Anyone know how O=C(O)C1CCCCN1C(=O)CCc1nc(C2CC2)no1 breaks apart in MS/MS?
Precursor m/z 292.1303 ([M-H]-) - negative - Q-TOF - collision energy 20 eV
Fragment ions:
128.071(100) <C6H10NO2->
292.131(73) <C14H18N3O4->
248.140(9) <C13H18N3O2->
126.092(7) <C7H12NO->
163.051(4) <C8H7N2O2->
122.048(2) <C6H6N2O->
